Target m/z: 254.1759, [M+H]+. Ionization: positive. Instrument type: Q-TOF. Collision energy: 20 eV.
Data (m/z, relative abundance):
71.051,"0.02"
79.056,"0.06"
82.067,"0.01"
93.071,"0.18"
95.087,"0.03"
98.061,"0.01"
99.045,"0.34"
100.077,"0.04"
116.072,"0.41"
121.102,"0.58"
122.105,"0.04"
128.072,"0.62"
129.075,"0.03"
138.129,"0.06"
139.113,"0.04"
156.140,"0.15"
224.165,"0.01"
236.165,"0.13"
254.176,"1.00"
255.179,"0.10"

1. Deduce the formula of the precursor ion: C14H24NO3+
2. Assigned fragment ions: 128.072 C6H10NO2+, 121.102 C9H13+, 116.072 C5H10NO2+, 99.045 C5H7O2+, 93.071 C7H9+
3. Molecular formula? C14H23NO3
4. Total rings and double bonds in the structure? 4
5. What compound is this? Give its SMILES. C12(CCC(CO)CC1)CCN2C(=O)C1CCOC1
6. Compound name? [1-(oxolane-3-carbonyl)-1-azaspiro[3.5]nonan-7-yl]methanol
